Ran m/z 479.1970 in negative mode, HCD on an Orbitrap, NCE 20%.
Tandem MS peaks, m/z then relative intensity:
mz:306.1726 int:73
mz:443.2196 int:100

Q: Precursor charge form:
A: [M+Cl]-
Q: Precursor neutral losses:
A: ClH (hydrogen chloride) to 443.2196
Q: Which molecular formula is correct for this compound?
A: C25H28N6O2
Q: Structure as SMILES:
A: Cc1noc(C)c1CC(=O)N1CCCC2(C1)Nc1cccnc1N=C2NCc1ccccc1
